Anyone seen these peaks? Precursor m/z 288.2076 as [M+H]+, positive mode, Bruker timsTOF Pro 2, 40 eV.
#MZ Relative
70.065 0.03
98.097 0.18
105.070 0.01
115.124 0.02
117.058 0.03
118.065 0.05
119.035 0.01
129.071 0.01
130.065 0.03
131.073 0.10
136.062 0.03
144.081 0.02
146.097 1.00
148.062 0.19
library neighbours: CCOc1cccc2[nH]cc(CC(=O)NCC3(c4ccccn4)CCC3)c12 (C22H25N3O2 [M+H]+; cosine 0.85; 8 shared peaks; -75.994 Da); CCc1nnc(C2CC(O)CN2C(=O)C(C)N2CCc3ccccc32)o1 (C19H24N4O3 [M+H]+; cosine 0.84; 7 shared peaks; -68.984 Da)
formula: C17H25N3O
fragments: 148.062 C8H8N2O+, 146.097 C10H12N+, 136.062 C7H8N2O+, 131.073 C9H9N+, 118.065 C8H8N+, 98.097 C6H12N+
smiles: C1C(C)Nc2ccccc2C1C(=O)NC1CCN(C)CC1
